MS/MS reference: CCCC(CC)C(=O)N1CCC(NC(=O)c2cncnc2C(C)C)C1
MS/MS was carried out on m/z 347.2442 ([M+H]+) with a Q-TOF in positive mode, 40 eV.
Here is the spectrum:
- INTENSE: 149.071 [C8H9N2O+]	177.052	235.156 [C12H19N4O+]
- MODERATE: 85.102 [C6H13+]	70.066 [C4H8N+]	131.061 [C8H7N2+]	87.092 [C4H11N2+]
- FAINT: 194.079	121.076 [C7H9N2+]	136.025	151.087 [C8H11N2O+]
Ion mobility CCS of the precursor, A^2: 189.6
